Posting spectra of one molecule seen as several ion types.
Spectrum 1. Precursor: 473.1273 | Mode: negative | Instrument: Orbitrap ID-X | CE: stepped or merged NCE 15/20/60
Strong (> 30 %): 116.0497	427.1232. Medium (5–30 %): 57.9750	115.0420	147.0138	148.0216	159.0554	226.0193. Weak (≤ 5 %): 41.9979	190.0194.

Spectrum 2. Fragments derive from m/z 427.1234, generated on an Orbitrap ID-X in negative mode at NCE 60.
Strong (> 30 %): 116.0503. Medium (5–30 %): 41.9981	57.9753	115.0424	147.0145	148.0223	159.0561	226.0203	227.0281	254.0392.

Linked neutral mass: 428.1291 from 473.1273 as [M+HCOO]-; 428.1307 from 427.1234 as [M-H]-
formula	C24H20N4O2S
fragments	from the [M+HCOO]- precursor, 148.0216 C8H6NS-, 147.0138 C8H5NS-, 116.0497 C8H6N-, 115.0420 C8H5N-, 41.9979 CNO-
smiles	c12ccc(CNC(=O)c3cccc4[nH]ccc34)cc1Sc1ncccc1C(=O)N2CC
name	N-[(6-ETHYL-5-OXO-5,6-DIHYDROPYRIDO[2,3-B][1,5]BENZOTHIAZEPIN-9-YL)METHYL]-1H-INDOLE-4-CARBOXAMIDE
